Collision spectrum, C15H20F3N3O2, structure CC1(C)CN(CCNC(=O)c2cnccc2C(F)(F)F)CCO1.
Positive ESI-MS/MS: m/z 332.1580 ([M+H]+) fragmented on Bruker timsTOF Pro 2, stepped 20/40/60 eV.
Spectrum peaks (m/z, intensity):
|| mz || Height || Ion ||
|| 332.1584 || 100 || C15H21F3N3O2+ ||
|| 260.1008 || 2 || C11H13F3N3O+ ||
|| 217.0587 || 97 || C9H8F3N2O+ ||
|| 174.0165 || 64 || C7H3F3NO+ ||
|| 151.0305 || 16 || C7H4FN2O+ ||
|| 146.0216 || 58 || C6H3F3N+ ||
|| 131.0244 || 20 || C7H3N2O+ ||
|| 126.0153 || 5 || C6H2F2N+ ||
|| 116.1072 || 20 || C6H14NO+ ||
|| 103.0293 || 8 || C6H3N2+ ||
Collision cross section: 169.4
